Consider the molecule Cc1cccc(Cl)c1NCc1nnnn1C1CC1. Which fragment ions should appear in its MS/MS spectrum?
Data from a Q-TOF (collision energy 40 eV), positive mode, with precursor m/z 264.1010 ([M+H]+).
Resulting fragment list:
154.042 100
91.055 26
117.058 7
118.065 5
125.016 2
119.073 2
